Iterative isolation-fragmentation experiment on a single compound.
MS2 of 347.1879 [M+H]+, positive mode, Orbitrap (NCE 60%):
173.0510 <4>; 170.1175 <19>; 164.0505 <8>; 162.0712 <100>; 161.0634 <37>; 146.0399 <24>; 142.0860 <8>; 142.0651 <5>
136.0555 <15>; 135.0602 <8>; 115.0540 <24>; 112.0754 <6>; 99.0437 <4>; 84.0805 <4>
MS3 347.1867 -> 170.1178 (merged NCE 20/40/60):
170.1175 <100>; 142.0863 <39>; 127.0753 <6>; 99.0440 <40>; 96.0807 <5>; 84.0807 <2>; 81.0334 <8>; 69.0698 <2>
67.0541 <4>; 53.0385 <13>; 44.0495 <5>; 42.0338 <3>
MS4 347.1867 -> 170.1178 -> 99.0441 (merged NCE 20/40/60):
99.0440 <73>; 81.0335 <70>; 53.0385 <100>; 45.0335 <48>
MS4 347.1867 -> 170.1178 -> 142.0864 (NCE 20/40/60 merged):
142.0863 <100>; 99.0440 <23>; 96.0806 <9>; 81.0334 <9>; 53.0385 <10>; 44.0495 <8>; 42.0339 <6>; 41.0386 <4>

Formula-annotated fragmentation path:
C18H24FN4O2+ -(C9H8FN3)-> C9H16NO2+ -(C4H9N)-> C5H7O2+
C18H24FN4O2+ -(C9H8FN3)-> C9H16NO2+ -(C2H4)-> C7H12NO2+
- Neutral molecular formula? C18H23FN4O2
- Known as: ETHYL 1-{[1-(4-FLUOROPHENYL)-5-METHYL-1H-1,2,3-TRIAZOL-4-YL]METHYL}PIPERIDINE-4-CARBOXYLATE
- Please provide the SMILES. CCOC(=O)C1CCN(Cc2nnn(-c3ccc(F)cc3)c2C)CC1
